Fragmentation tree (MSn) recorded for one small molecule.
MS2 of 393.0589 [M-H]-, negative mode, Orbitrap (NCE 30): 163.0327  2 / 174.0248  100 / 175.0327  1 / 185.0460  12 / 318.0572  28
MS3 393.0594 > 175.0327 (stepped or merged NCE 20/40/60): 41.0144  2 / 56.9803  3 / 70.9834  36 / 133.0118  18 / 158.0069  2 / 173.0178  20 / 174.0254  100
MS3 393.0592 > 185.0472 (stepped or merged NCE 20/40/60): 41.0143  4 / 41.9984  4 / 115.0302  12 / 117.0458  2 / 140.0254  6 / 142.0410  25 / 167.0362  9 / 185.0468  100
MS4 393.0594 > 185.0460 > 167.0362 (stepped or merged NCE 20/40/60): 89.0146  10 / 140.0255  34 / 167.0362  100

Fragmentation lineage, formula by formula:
C18H13N6OS2- -(C9H6N4OS)-> C9H7N2S-
Give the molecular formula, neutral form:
C18H14N6OS2
Best-matching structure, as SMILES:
CSc1nnnn1-c1ccc(C(=O)Nc2nc(-c3ccccc3)cs2)cc1
